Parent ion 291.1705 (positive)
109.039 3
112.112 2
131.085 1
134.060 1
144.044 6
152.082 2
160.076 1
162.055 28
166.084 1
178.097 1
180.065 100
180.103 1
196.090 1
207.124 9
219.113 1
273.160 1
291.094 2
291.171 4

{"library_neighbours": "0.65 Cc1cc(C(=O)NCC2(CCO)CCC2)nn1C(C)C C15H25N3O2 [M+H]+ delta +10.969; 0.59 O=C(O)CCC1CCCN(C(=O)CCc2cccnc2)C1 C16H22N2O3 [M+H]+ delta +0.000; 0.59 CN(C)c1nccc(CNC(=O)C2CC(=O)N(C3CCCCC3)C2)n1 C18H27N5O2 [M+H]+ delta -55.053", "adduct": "[M+H]+", "candidate_formulas": "C16H22N2O3 (+0.6 ppm), C14H24F2N2S (+1.4 ppm), C9H22N8OS (-1.7 ppm), C13H23FN2O4 (-3.3 ppm), C10H23N6O2P (+4.2 ppm); 6 CHNOPSFCl formulas within 5 ppm", "formula": "C16H22N2O3", "fragments": "162.055 C9H8NO2+; 144.044 C9H6NO+; 109.039 C5H5N2O+", "smiles": "CC1CN(C(=O)c2cccn(C3CC3)c2=O)C(C)C(C)O1", "instrument": "Orbitrap ID-X", "collision_energy": "30% (normalized)"}
